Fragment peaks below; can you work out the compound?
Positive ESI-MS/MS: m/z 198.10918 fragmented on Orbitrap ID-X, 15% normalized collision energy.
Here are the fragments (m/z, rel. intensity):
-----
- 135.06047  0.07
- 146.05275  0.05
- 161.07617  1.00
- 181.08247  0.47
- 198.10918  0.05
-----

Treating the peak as [M+H]+ leaves a neutral of 198.10918 - 1.0073 = 197.1019 Da.
Within 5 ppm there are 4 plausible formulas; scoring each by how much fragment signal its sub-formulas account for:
C11H13F2N +1.5 ppm, 34%
C6H11N7O -3.1 ppm, 0%
C5H15N3O5 +3.7 ppm, 30%
C8H14F3NO -4.3 ppm, 0%
We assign C11H13F2N, which fits the MS/MS peaks best (+1.5 ppm; RDBE = 5).
Formulas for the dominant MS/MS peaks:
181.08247 C11H11F2+, loss of ammonia (H3N)
161.07617 C11H10F+, loss of FH4N
146.05275 C10H7F+, loss of CH7FN
Possible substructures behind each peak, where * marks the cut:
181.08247 *CC(=CF)CCc1ccc(F)cc1
Assigned: Mofegiline / C11H13F2N / NCC(=CF)CCc1ccc(F)cc1
Stereo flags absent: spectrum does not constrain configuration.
